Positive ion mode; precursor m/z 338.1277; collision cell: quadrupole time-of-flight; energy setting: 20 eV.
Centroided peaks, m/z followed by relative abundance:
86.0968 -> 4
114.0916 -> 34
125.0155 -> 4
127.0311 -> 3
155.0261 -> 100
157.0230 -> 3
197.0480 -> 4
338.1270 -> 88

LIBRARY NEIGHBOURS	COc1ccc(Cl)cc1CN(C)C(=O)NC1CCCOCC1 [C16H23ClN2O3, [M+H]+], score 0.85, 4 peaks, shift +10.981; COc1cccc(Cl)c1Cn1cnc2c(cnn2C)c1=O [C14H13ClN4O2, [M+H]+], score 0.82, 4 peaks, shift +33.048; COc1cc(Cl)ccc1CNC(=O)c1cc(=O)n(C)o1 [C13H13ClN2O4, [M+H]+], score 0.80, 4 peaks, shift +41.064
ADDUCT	[M+H]+
FORMULA	C16H20ClN3O3
PRECURSOR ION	C16H21ClN3O3+
FRAGMENTS	197.0480 C9H10ClN2O+; 155.0261 C8H8ClO+; 125.0155 C7H6Cl+; 114.0916 C6H12NO+; 86.0968 C5H12N+
SMILES	COc1ccc(Cl)cc1Cc1noc(C2CN(C)CC(C)O2)n1
